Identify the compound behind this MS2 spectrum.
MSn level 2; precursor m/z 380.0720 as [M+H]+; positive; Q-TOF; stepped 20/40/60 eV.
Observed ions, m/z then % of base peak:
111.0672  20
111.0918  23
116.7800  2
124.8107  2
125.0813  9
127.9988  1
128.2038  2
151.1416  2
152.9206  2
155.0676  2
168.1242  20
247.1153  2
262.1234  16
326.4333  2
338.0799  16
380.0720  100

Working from [M+H]+: M = 380.0720 - 1.0073 = 379.0647 Da.
Elemental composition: C15H18BrN5O2, +0.9 ppm, RDBE 9.
Which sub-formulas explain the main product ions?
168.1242 C7H14N5+, loss of C8H5BrO2
125.0813 C5H9N4+, loss of C10H10BrNO2
111.0672 C4H7N4+, loss of C11H12BrNO2
Fragment-to-structure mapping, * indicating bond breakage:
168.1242 *N1CCN(c2nncn2C)CC1
Candidate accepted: Cn1cnnc1N1CCN(C(C(=O)O)c2ccccc2Br)CC1, C15H18BrN5O2.
